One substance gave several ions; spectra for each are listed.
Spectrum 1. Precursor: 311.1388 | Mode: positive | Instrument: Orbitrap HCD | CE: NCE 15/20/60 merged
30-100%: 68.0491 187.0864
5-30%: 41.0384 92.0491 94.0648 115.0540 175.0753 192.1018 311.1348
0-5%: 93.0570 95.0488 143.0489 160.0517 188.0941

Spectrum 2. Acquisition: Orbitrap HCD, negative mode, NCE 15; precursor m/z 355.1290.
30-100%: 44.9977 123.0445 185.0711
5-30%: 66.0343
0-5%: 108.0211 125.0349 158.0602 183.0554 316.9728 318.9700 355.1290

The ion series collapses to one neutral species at 310.1315 from 311.1388 as [M+H]+, 310.1308 from 355.1290 as [M+HCOO]-.
FORMULA	C18H18N2O3
FRAGMENTS	from the [M+HCOO]- precursor, 185.0711 C11H9N2O-; 125.0349 C5H5N2O2-; 123.0445 C7H7O2-; 66.0343 C4H4N-
SMILES	c1(OCC#CCNC(=O)Nc2ccccc2)ccccc1OC
